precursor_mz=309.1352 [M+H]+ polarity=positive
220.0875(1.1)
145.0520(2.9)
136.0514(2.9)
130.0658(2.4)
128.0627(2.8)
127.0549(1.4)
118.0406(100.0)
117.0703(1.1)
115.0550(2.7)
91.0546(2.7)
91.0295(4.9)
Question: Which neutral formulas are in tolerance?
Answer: C14H17FN4O3 (-1.8 ppm), C17H16N4O2 (+1.9 ppm), C10H21FN6S2 (+8.5 ppm), C14H26ClO3P (-9.4 ppm); 37 CHNOPSFCl formulas within 10 ppm
Question: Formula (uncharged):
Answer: C17H16N4O2
Question: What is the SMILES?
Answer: O=C(c1ccc2nc[nH]c2n1)N1CCOC(c2ccccc2)C1
Question: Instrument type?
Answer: Bruker timsTOF Pro 2
Question: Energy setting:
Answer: 60 eV
Question: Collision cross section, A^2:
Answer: 175.8
